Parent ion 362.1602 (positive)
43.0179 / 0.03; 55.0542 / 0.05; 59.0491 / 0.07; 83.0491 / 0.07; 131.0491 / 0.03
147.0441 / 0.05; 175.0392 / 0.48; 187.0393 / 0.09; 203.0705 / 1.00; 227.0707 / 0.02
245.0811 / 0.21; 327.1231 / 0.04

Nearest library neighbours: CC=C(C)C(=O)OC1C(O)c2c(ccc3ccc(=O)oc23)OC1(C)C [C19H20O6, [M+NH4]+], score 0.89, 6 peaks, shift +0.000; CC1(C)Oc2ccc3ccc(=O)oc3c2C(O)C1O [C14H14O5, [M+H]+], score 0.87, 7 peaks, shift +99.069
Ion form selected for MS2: [M+NH4]+
Formula: C19H20O6
Class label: Pyranocoumarins
What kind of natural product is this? Shikimates and Phenylpropanoids / Coumarins / Pyranocoumarins
Structure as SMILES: CC=C(C)C(=O)OC1c2c(ccc3ccc(=O)oc23)OC(C)(C)C1O
Q: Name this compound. Qianhucoumarin A
Which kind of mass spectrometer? Orbitrap ID-X
CE: merged NCE 20/30/60
